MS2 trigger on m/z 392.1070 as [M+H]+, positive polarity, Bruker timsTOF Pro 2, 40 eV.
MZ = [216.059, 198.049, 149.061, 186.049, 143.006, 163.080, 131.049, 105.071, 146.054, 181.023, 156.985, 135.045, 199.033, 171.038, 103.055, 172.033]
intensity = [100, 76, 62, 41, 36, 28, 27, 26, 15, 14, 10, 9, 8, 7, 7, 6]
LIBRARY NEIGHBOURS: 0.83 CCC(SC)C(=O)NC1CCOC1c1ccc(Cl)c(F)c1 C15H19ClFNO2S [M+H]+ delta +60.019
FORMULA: C20H19ClFNO4
NAME: 4-(2-{[2-(4-chloro-3-fluorophenyl)oxolan-3-yl]carbamoyl}ethyl)benzoic acid
SMILES: O=C(CCc1ccc(C(=O)O)cc1)NC1CCOC1c1ccc(Cl)c(F)c1
